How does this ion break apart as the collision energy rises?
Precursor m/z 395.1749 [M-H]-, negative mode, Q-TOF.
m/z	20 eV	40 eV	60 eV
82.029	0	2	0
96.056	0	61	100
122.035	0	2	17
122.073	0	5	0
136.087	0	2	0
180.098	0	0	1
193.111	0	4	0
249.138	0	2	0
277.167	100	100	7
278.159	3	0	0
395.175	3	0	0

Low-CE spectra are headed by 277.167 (C14H21N4O2-); high-CE spectra are headed by 96.056 (C4H6N3-).
1. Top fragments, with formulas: 277.167 C14H21N4O2-; 122.035 C5H4N3O-; 96.056 C4H6N3-
2. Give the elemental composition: C18H28N4O4S
3. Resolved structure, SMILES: Cc1cc(NC(=O)CN2CCOCC3(CCC3)C2)n(C2CCS(=O)(=O)C2)n1
